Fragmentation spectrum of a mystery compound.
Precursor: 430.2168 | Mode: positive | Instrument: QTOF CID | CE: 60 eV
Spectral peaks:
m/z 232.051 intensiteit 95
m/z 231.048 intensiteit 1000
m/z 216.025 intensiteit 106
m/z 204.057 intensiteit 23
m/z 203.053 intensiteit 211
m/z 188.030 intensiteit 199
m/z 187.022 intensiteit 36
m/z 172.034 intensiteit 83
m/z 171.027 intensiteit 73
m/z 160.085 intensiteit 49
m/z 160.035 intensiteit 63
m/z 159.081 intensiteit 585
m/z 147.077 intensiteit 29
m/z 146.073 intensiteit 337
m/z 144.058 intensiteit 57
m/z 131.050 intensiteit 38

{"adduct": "[M+H]+", "formula": "C23H31N3O3S", "smiles": "CCC(C)NC(=O)CN1CCN(C(=O)c2cc(-c3ccc(OC)cc3)c(C)s2)CC1"}
